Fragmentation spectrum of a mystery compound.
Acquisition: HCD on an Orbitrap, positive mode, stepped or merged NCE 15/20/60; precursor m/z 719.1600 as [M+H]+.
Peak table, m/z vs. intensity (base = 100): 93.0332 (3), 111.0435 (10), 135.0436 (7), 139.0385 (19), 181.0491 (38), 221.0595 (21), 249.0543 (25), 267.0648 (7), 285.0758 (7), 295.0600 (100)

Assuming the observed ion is [M+H]+, M is 719.1600 - 1.0073 = 718.1527 Da.
Tolerance 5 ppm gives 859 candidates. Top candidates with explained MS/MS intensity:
C28H34N2O18S 0.0 ppm, 100%
C41H23F5N2O5 0.0 ppm, 100%
C49H22N2O5 -0.2 ppm, 100%
C36H30O16 -0.9 ppm, 100%
Parsimony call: C36H30O16 (-0.9 ppm, RDBE 22) beats C49H22N2O5, which covers the fragments equally but needs more heteroatom kinds.
Sub-formulas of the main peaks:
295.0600 C17H11O5+, loss of C19H20O11
285.0758 C16H13O5+, loss of C20H18O11
249.0543 C16H9O3+, loss of C20H22O13
221.0595 C15H9O2+, loss of C21H22O14
181.0491 C9H9O4+, loss of C27H22O12
135.0436 C8H7O2+, loss of C28H24O14
111.0435 C6H7O2+, loss of C30H24O14
Biosynthetic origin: Shikimates and Phenylpropanoids / Lignans / Neolignans
Name: Rabdosiin; Formula: C36H30O16; SMILES: O=C(OC(Cc1ccc(O)c(O)c1)C(=O)O)C1=Cc2cc(O)c(O)cc2C(c2ccc(O)c(O)c2)C1C(=O)OC(Cc1ccc(O)c(O)c1)C(=O)O
